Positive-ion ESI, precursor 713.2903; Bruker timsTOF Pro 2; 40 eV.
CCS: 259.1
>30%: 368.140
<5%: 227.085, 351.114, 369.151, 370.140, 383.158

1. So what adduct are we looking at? [2M+Na]+
2. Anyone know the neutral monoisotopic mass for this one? 345.1511
3. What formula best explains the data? C18H23N3O2S
4. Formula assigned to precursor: C36H46N6NaO4S2+
5. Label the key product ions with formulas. 368.140 C18H23N3NaO2S+
6. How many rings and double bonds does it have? 9
7. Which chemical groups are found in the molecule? urea, pyridine, thiophene
8. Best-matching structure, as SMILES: CC(c1cccs1)N(C)C(=O)NCc1ccc(OCC2CC2)nc1
